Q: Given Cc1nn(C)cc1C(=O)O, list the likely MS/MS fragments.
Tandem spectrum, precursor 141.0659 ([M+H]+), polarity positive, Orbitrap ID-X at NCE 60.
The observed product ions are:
STRONG (over 30%): 42.034, 56.049. MEDIUM (5 to 30%): 41.026, 82.028, 54.034, 97.076 [C5H9N2+], 82.052 [C4H6N2+], 95.060 [C5H7N2+].
